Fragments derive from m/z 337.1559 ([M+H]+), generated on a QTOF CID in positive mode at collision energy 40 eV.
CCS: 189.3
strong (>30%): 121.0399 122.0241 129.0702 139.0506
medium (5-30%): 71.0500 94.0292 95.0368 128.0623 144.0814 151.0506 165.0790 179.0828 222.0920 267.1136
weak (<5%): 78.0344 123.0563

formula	C20H20N2O3
smiles	c1cnc(OC2CCOC2)cc1C(=O)NC1C2Cc3ccccc3C21
